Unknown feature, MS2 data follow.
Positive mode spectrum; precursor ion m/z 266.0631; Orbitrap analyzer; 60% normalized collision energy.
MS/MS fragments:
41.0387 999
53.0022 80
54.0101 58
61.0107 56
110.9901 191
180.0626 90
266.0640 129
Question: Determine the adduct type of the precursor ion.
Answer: [M+H]+
Question: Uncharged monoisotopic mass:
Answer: 265.0550
Question: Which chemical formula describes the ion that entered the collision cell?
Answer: C13H10F2NO3+
Question: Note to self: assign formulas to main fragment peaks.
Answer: 180.0626 C10H8F2N+, 41.0387 C3H5+
Question: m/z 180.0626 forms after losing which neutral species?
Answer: C3H2O3
Question: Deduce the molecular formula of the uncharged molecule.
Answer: C13H9F2NO3
Question: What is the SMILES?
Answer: O=C(O)c1cn(C2CC2)c2cc(F)c(F)cc2c1=O
